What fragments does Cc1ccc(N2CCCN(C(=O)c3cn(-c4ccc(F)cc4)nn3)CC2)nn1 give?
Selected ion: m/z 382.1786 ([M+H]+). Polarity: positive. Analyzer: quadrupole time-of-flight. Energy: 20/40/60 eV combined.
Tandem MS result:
High, 30-100%: [382.1795 [C19H21FN7O+]]
Mid, 5-30%: [162.0354,150.1031 [C8H12N3+],164.0510,134.0404,193.1455,354.1731,136.0873 [C7H10N3+]]
Collision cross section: 189.4
